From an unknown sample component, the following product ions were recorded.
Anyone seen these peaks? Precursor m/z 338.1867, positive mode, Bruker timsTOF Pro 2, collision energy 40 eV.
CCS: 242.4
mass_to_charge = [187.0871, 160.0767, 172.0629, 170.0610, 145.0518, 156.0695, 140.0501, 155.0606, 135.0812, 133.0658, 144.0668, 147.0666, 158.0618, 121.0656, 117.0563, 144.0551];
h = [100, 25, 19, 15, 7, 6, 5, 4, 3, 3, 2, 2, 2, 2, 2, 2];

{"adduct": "[M+H]+", "precursor_ion": "C20H24N3O2+", "fragments": "187.0871 C11H11N2O+; 172.0629 C10H8N2O+; 170.0610 C11H8NO+; 156.0695 C10H8N2+; 140.0501 C10H6N+", "formula": "C20H23N3O2", "rdbe": "11", "groups": "methoxy; secondary amine; benzene ring; pyrazole", "smiles": "COc1ccc(CCNCc2c[nH]nc2-c2ccc(OC)cc2)cc1"}
